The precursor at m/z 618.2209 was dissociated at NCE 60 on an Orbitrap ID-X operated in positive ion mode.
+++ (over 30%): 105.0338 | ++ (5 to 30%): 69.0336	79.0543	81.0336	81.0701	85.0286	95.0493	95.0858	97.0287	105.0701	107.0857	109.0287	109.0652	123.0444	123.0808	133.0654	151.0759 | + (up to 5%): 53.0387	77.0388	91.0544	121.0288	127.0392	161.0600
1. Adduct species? [M+NH4]+
2. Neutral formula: C30H32O13
3. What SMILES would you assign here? CC12CC3(O)OC(O1)C1(COC(=O)c4ccc(O)cc4)C3CC21OC1OC(COC(=O)c2ccccc2)C(O)C(O)C1O
4. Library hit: Benzoyloxypaeoniflorin
5. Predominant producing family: Paeoniaceae
